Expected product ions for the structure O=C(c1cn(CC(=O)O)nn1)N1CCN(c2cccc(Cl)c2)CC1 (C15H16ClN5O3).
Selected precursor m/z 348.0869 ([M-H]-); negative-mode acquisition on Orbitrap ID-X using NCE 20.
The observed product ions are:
276.090 100
140.027 34
126.011 16
152.027 16
54.034 14
123.056 11
106.029 11
195.069 10
